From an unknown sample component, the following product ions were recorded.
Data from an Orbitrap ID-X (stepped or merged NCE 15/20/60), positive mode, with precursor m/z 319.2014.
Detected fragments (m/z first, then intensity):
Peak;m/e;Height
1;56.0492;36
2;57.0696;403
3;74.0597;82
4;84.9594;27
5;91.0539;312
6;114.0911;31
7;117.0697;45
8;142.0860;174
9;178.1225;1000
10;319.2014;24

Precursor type [M+H]+; M(neutral) = 319.2014 - 1.0073 = 318.1941 Da.
Formula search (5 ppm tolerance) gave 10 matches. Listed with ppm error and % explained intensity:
C8H24F2N8O3 +0.6 ppm, 70%
C18H26N2O3 -0.7 ppm, 99%
C12H27N6O2P +2.6 ppm, 97%
C11H26N8OS -2.8 ppm, 88%
C11H23FN8O2 +4.2 ppm, 97%
Coverage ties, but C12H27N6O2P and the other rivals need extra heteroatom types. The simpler C18H26N2O3 is right (-0.7 ppm; RDBE 7).
Observed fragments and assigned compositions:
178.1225 C11H16NO+, loss of C7H11NO2
142.0860 C7H12NO2+, loss of C11H15NO
117.0697 C9H9+, loss of C9H18N2O3
114.0911 C6H12NO+, loss of C12H15NO2
91.0539 C7H7+, loss of C11H20N2O3; benzyl/tropylium
74.0597 C3H8NO+, loss of C15H19NO2
57.0696 C4H9+, loss of C14H18N2O3; butyl cation
56.0492 C3H6N+, loss of C15H21NO3
Fragmentation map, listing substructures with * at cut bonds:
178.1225 *N1CCOC(Cc2ccccc2)C1
142.0860 *C(=O)CNC(=O)C(C)(C)C
117.0697 *CC(*)Cc1ccccc1
114.0911 *CNC(=O)C(C)(C)C
It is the C18H26N2O3 compound drawn as CC(C)(C)C(=O)NCC(=O)N1CCOC(Cc2ccccc2)C1.
